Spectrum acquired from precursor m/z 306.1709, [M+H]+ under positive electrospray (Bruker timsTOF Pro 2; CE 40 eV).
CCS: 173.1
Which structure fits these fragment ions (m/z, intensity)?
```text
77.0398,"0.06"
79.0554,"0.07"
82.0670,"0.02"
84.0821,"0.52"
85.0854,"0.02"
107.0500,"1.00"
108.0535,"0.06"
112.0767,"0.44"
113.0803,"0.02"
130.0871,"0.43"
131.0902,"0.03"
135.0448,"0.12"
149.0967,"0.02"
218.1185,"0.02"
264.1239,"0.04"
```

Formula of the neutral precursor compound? C17H23NO4. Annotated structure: CC(C)Oc1ccccc1CC(=O)N1CCC(C)(C(=O)O)C1.
